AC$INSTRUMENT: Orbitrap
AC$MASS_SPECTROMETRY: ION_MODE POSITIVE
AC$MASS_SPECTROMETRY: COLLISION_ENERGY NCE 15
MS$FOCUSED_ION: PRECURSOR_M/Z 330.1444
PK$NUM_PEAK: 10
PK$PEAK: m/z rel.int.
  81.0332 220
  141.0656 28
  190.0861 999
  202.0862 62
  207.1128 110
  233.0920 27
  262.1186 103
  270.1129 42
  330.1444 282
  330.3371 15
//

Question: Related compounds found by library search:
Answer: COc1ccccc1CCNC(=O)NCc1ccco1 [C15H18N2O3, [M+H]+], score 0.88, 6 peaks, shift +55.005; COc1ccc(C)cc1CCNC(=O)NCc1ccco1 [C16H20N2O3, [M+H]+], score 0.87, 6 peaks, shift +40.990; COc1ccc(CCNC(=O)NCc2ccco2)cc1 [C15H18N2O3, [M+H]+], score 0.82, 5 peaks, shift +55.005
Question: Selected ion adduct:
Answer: [M+H]+
Question: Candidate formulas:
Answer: C17H19N3O4 (-1.3 ppm), C10H25ClN5O3P (-3.7 ppm), C12H22F3N3O2S (-4.1 ppm), C16H22F2NO2P (+4.6 ppm); 24 CHNOPSFCl formulas within 5 ppm
Question: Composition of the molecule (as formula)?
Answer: C17H19N3O4
Question: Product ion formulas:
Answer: 262.1186 C13H16N3O3+, 207.1128 C11H15N2O2+, 190.0861 C11H12NO2+, 81.0332 C5H5O+
Question: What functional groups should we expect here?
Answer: lactam; methoxy; urea; benzene ring; furan
Question: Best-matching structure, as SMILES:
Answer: COc1cccc(N2CC(NC(=O)NCc3ccco3)CC2=O)c1
